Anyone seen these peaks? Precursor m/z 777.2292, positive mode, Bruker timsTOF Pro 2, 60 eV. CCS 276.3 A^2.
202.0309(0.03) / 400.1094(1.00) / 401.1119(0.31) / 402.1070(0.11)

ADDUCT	[2M+Na]+
FORMULA	C21H19N3O2S
